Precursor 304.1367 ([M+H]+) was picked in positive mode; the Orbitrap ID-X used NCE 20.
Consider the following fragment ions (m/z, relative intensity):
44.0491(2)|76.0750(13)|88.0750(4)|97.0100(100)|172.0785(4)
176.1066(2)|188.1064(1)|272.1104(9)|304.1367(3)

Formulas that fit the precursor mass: C11H20F3NO5 (+0.2 ppm), C17H21NO2S (+0.4 ppm), C14H19F2NO4 (+4.0 ppm); 15 CHNOPSFCl formulas within 5 ppm. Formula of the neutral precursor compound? C17H21NO2S. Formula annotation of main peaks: 272.1104 C16H18NOS+; 172.0785 C8H14NOS+; 76.0750 C3H10NO+. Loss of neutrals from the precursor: CH4O (methanol) to 272.1104. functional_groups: amide; methoxy; benzene ring; thiophene. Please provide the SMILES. COCCN(Cc1ccsc1)C(=O)CCc1ccccc1.
